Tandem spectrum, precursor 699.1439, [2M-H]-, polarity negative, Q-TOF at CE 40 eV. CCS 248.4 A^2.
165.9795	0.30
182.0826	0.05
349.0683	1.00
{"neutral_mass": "350.0759", "formula": "C16H18N2O3S2", "fragments": "182.0826 C9H12NO3-, 165.9795 C7H4NS2-", "rdbe": "9", "smiles": "O=C(O)CCC1CCCCN1C(=O)c1cnc(-c2cccs2)s1"}
